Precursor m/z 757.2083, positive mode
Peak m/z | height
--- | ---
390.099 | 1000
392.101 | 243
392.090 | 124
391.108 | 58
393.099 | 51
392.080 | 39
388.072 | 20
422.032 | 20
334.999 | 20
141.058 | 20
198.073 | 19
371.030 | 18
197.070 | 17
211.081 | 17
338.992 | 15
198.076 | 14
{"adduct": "[2M+Na]+", "formula": "C20H18ClN3O2", "precursor_ion": "C40H36Cl2N6NaO4+", "rdbe": "13", "smiles": "C=CCNC(=O)c1ccccc1NCc1ncc(-c2ccccc2Cl)o1", "name": "2-({[5-(2-chlorophenyl)-1,3-oxazol-2-yl]methyl}amino)-N-(prop-2-en-1-yl)benzamide", "instrument": "Bruker timsTOF Pro 2", "collision_energy": "60 eV", "ccs": "271.7"}
